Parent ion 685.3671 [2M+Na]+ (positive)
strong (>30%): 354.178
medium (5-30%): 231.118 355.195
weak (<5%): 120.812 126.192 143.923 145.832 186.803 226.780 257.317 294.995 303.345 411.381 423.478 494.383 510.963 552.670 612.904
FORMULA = C18H25N3O3
INSTRUMENT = Bruker timsTOF Pro 2
COLLISION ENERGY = 40 eV
CCS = 257.5
